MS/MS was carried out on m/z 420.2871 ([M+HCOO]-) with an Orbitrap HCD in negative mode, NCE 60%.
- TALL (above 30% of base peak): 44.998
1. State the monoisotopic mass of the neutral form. 375.2886
2. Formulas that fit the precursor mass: C22H37N3O2 (+0.9 ppm), C21H42ClNO2 (-4.0 ppm), C15H34FN9O (+5.0 ppm); 7 CHNOPSFCl formulas within 5 ppm
3. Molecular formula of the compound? C22H37N3O2
4. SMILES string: O=C(NC1CCN(C2CCCCC2)CC1)NC1C2CCOC2C12CCCC2
